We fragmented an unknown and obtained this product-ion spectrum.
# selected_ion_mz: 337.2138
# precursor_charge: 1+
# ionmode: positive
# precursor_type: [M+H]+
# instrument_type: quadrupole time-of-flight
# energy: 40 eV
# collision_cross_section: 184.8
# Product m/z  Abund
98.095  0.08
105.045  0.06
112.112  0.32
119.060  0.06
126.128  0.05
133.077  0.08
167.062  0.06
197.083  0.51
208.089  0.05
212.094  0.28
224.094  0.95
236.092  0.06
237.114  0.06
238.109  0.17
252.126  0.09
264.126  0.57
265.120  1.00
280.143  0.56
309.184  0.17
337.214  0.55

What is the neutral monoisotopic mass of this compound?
336.2062
Q: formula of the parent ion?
C19H25N6+
Which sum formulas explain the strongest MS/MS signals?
280.143 C15H16N6+, 264.126 C15H14N5+, 224.094 C12H10N5+
Which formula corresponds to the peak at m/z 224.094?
C12H10N5+
Which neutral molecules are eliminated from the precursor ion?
C4H11N (diethylamine) to 264.126
Give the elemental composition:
C19H24N6
Anyone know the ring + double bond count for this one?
11
Q: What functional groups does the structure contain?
tertiary amine; aniline nitrogen; benzene ring; pyrrolidine
Annotated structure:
CCN(CC)C1CCN(c2ccc3nnc(-c4ccccc4)n3n2)C1
